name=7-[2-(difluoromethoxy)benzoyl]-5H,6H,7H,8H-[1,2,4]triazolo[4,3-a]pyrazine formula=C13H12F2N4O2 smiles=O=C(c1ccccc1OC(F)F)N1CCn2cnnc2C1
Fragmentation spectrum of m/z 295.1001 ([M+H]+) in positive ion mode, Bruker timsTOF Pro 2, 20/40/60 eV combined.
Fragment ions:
72.0252 50
74.0160 38
75.0236 93
77.0390 24 C6H5+
80.0501 21
82.0407 21
95.0297 498 C6H4F+
107.0612 33
121.0290 122 C7H5O2+
123.0255 475
127.0670 58
155.0733 242
171.0256 534 C8H5F2O2+
194.0616 21 C10H9FNO2+
199.0868 25
221.0729 24
247.0883 39
275.0942 122 C13H12FN4O2+
295.1007 999 C13H13F2N4O2+
Ion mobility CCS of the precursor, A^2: 159.6
